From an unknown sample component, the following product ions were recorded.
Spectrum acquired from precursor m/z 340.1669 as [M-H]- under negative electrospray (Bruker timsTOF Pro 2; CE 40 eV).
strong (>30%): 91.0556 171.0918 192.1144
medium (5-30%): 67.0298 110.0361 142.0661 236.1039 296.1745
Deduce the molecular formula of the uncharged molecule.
C19H23N3O3
Substructure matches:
carboxylic acid, amide, benzene ring, piperidine, pyrazole
Structure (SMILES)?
C(=O)(c1ccn(CCc2ccccc2)n1)N1CC(C(=O)O)CCC1C
